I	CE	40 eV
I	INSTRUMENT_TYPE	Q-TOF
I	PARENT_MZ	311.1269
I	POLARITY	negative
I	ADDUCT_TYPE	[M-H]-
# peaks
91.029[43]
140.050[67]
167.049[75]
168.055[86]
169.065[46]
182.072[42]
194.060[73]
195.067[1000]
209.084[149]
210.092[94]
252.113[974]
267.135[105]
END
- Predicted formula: C15H16N6O2
- Please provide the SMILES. CCn1nncc1C=Cc1cc(C(=O)O)c2c(C)nn(C)c2n1
- Compound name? 6-[2-(1-ethyl-1H-1,2,3-triazol-5-yl)ethenyl]-1,3-dimethyl-1H-pyrazolo[3,4-b]pyridine-4-carboxylic acid
